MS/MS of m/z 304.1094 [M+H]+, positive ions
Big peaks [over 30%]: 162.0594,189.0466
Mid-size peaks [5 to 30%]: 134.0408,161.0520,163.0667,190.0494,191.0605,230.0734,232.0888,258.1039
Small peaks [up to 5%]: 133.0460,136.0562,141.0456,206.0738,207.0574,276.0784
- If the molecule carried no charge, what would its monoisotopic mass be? 303.1019
- Provide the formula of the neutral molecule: C15H14FN3O3
- Annotate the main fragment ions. 189.0466 C10H6FN2O+, 162.0594 C9H7FN2+, 161.0520 C9H6FN2+
- What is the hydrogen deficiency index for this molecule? 10
- Report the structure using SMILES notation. O=C(NC1(C(=O)O)CCC1)c1ccc(-n2cccn2)c(F)c1
- Instrument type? Bruker timsTOF Pro 2
- CE: 40 eV
- CCS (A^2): 175.9
